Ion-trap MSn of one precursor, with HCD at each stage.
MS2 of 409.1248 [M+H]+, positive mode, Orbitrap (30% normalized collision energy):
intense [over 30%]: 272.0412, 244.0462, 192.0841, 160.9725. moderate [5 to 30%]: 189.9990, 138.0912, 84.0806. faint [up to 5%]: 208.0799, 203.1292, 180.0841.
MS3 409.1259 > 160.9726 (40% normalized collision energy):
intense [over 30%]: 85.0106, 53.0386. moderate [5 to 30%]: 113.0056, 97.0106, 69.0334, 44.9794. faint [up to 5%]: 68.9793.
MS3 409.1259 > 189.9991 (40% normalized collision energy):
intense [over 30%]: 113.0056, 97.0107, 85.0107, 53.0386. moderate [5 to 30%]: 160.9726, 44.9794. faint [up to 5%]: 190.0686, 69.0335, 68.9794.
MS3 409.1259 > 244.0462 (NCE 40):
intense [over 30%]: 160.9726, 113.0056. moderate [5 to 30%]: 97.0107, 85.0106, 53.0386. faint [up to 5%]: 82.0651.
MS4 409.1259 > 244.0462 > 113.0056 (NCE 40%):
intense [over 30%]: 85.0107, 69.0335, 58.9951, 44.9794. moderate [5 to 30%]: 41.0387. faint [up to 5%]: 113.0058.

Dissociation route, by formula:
C19H25N2O4S2+ -(C14H20N2O2)-> C5H5O2S2+
C19H25N2O4S2+ -(C13H17NO2)-> C6H8NO2S2+
C19H25N2O4S2+ -(C9H11NO2)-> C10H14NO2S2+
1. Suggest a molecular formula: C19H24N2O4S2
2. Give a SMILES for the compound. COc1ccc(NC(=O)C2CCCN(S(=O)(=O)c3ccc(C)s3)C2)cc1C
